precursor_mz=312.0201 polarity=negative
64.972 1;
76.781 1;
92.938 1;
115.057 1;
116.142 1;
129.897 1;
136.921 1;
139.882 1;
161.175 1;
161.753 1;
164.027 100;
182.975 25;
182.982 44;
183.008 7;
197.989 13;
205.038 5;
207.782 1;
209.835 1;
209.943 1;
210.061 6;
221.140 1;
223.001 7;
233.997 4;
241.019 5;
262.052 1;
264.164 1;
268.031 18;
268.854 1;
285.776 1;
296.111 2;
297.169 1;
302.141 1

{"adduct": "[M-H]-", "formula": "C14H13Cl2NO3", "neutral_losses": "CO2 (carbon dioxide) to 268.031", "groups": "carboxylic acid, amide, benzene ring, aryl chloride", "smiles": "O=C(O)C1(C(=O)N2CCc3cc(Cl)cc(Cl)c3C2)CC1", "name": "1-(6,8-dichloro-1,2,3,4-tetrahydroisoquinoline-2-carbonyl)cyclopropane-1-carboxylic acid", "instrument": "Bruker timsTOF Pro 2", "collision_energy": "40 eV", "ccs": "171.8"}
